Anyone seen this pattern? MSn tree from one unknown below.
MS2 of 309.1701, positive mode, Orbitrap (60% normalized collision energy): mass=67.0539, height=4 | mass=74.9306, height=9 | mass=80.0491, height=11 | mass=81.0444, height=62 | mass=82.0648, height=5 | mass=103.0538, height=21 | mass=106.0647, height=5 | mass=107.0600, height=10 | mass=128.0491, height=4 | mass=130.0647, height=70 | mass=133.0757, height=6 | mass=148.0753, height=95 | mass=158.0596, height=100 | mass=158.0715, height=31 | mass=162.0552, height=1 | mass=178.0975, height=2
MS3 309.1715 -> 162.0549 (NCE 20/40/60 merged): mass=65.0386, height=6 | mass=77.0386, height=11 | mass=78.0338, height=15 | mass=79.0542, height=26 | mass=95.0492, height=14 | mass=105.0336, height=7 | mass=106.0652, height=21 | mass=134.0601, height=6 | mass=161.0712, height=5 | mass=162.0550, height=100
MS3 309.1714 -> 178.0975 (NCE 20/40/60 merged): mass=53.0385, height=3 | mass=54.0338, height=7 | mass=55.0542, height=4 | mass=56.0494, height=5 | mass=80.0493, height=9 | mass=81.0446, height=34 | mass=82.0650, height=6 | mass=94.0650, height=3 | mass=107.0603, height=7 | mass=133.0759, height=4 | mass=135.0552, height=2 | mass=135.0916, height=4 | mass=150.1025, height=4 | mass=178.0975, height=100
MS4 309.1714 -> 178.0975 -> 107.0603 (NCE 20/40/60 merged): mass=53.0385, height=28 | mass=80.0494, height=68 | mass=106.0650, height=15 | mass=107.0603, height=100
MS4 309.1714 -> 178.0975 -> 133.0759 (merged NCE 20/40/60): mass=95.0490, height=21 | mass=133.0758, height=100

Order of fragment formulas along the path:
C18H21N4O+ -(C9H9N)-> C9H12N3O+ -(C3H5NO)-> C6H7N2+
C18H21N4O+ -(C9H9N)-> C9H12N3O+ -(CH3NO)-> C8H9N2+
Question: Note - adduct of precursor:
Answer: [M+H]+
Question: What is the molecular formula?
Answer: C18H20N4O
Question: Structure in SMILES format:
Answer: Cn1ccc2c(C(=O)N3CCCC(c4cn[nH]c4)C3)cccc21
